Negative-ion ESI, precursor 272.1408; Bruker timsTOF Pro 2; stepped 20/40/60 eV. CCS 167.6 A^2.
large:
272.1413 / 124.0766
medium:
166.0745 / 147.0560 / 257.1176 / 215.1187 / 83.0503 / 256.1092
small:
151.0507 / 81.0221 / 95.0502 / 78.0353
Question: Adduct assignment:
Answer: [M-H]-
Question: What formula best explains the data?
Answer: C15H19N3O2
Question: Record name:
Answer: 3-methyl-5-(propan-2-yl)-N-[1-(pyridin-3-yl)ethyl]-1,2-oxazole-4-carboxamide
Question: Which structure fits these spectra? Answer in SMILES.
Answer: Cc1noc(C(C)C)c1C(=O)NC(C)c1cccnc1
